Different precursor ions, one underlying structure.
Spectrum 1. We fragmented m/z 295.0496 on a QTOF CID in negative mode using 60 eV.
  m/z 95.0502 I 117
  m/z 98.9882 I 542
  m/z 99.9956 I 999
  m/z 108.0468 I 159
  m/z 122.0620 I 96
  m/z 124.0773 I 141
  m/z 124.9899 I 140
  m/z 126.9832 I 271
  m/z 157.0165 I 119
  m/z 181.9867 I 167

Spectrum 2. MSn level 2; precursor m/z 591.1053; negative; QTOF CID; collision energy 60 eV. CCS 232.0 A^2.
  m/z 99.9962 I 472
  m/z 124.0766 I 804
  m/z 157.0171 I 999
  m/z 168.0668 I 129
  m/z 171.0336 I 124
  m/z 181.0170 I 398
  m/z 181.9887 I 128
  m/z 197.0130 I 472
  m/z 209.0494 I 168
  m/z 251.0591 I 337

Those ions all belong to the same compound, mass 296.0569 from 295.0496 as [M-H]-; 296.0563 from 591.1053 as [2M-H]-.
- Which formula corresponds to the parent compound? C13H13ClN2O4
- Fragment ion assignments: from the [2M-H]- precursor, 251.0591 C12H12ClN2O2-; 209.0494 C10H10ClN2O-; 157.0171 C6H6ClN2O-; 124.0766 C7H10NO-; 99.9962 C4H3ClN-
- Putative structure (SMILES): Cc1oc(CN(C)C(=O)c2cc(Cl)c[nH]2)cc1C(=O)O
